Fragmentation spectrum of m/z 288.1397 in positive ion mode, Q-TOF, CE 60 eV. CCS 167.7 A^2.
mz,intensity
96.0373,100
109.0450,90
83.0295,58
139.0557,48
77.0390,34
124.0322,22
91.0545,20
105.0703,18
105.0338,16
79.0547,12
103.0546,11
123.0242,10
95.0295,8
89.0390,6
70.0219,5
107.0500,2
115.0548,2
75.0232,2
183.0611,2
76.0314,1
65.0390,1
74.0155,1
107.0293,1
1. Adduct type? [M+H]+
2. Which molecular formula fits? C17H18FNO2
3. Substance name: N-[(2-fluoro-3-methoxyphenyl)methyl]-3,4-dihydro-2H-1-benzopyran-3-amine
4. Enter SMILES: c1(F)c(CNC2COc3ccccc3C2)cccc1OC
